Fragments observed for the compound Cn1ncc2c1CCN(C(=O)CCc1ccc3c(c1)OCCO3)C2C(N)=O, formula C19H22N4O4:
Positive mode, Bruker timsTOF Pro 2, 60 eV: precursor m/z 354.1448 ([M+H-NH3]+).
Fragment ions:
65.038 / 7 C5H5+
131.048 / 11 C9H7O+
136.087 / 100 C7H10N3+
149.057 / 10
149.061 / 6 C9H9O2+
CCS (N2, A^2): 175.8
